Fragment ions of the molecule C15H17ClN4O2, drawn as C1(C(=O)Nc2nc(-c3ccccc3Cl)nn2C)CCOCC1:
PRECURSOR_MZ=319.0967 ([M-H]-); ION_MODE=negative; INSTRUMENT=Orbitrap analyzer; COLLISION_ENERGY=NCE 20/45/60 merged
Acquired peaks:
(319.0967, 100.0) / (207.0437, 52.1) / (153.0663, 8.5) / (192.0203, 7.8) / (41.0141, 7.4) / (219.0073, 5.7) / (193.0280, 5.4) / (156.0436, 3.9)
